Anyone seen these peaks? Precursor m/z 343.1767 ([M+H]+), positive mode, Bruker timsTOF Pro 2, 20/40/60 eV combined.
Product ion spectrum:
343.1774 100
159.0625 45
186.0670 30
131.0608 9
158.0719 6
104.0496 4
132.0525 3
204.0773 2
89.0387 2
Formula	C18H22N4O3
Groups	carboxylic acid; amide; benzene ring; piperidine
Smiles	Cc1cc(-n2cncn2)ccc1C(=O)N1CCCCC1CCC(=O)O
